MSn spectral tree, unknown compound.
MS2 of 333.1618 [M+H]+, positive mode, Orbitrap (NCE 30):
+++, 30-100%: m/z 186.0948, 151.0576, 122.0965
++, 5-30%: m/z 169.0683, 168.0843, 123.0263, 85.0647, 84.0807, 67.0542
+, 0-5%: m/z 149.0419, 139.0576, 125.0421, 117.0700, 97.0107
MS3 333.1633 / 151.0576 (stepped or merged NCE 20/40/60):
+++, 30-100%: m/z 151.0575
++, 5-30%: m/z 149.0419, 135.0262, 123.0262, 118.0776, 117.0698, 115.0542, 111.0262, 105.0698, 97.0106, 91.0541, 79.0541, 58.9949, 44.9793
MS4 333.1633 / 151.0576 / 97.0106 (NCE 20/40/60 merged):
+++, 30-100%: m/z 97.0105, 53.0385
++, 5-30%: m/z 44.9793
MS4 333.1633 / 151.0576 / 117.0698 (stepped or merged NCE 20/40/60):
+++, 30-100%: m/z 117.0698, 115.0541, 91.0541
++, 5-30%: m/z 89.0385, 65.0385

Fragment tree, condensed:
C18H25N2O2S+, minus C9H14N2O2 gives C9H11S+, minus C4H6 gives C5H5S+
C18H25N2O2S+, minus C9H14N2O2 gives C9H11S+, minus H2S gives C9H9+
Predicted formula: C18H24N2O2S. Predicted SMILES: Cc1ccc(NC(=O)NCCC(CCO)c2cccs2)cc1C.
